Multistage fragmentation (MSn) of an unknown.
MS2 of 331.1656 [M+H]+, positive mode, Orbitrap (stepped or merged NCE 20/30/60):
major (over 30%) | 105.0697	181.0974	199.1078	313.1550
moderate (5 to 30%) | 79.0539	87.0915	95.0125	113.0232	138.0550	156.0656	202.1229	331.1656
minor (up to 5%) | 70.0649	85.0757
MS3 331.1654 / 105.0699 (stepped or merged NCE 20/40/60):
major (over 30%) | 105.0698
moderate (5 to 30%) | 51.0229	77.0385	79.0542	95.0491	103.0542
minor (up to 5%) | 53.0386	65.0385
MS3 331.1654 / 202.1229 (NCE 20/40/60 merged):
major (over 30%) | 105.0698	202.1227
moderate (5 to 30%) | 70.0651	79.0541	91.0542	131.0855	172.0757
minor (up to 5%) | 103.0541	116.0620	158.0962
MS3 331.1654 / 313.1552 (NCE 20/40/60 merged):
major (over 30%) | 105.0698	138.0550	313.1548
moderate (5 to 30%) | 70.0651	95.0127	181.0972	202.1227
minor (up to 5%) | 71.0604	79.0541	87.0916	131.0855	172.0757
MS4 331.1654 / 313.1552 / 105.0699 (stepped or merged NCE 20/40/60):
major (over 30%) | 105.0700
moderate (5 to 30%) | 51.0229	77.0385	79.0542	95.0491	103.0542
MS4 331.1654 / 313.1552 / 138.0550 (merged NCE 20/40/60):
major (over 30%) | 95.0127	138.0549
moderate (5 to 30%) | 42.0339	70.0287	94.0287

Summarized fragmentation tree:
C18H23N2O4+, minus C10H14N2O4 gives C8H9+
C18H23N2O4+, minus C5H7NO3 gives C13H16NO+
C18H23N2O4+, minus H2O gives C18H21N2O3+, minus C10H12N2O3 gives C8H9+
C18H23N2O4+, minus H2O gives C18H21N2O3+, minus C11H13NO gives C7H8NO2+
Formula	C18H22N2O4
Smiles	Cc1ccc(CC(=O)N2CCN(C(=O)C3CC3C(=O)O)CC2)cc1
